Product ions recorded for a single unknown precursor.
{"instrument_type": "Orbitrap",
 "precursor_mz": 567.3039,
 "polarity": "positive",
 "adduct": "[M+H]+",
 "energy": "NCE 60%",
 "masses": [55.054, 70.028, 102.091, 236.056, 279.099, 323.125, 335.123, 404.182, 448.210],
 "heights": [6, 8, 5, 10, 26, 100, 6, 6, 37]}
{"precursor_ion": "C28H39N8O5+", "formula": "C28H38N8O5", "groups": "amide, aniline nitrogen, urea, benzene ring, morpholine, pyrazole, pyrimidine", "smiles": "CC1CN(C(=O)Nc2ccc(-c3nc(N4CCOCC4)c4cnn(CCCCCCC(=O)NO)c4n3)cc2)CCO1", "name": "HDACs/mTOR Inhibitor 1"}
